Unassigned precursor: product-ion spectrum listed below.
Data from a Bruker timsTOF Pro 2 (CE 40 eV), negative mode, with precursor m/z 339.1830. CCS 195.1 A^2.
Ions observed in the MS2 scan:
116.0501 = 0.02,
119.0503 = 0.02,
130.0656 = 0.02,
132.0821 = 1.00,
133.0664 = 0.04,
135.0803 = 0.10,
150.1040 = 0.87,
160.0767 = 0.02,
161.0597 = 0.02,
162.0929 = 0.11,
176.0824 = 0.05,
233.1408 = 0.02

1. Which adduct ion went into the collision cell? [M-H]-
2. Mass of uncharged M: 340.1899
3. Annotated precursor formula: C19H23N4O2-
4. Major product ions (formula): 176.0824 C9H10N3O-, 162.0929 C10H12NO-, 150.1040 C8H12N3-, 135.0803 C9H11O-, 132.0821 C9H10N-
5. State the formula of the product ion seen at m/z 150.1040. C8H12N3-
6. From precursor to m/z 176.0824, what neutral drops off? C10H13NO
7. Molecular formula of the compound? C19H24N4O2
8. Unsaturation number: 10
9. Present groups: urea; benzene ring; morpholine; pyrimidine
10. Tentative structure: CC(C)(C)c1ncc(NC(=O)N2CCOC(c3ccccc3)C2)cn1
11. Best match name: N-(2-tert-butylpyrimidin-5-yl)-2-phenylmorpholine-4-carboxamide
